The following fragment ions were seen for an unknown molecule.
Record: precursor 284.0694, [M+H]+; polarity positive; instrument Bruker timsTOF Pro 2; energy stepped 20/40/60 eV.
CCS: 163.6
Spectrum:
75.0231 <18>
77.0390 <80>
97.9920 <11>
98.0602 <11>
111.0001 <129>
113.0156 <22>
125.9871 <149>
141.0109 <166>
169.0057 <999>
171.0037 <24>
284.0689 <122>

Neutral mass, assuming [M+H]+: 284.0694 - 1.0073 = 283.0621 Da.
Of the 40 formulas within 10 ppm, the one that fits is C13H14ClNO4 (+3.5 ppm, RDBE 7).
Assigned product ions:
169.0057 C8H6ClO2+, loss of C5H9NO2
141.0109 C7H6ClO+, loss of C6H9NO3
125.9871 C6H3ClO+, loss of C7H12NO3
111.0001 C6H4Cl+, loss of C7H11NO4
77.0390 C6H5+, loss of C7H10ClNO4; phenyl
Pretty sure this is 1-(4-chloro-3-methoxybenzoyl)pyrrolidine-3-carboxylic acid, C13H14ClNO4, SMILES COc1cc(C(=O)N2CCC(C(=O)O)C2)ccc1Cl.
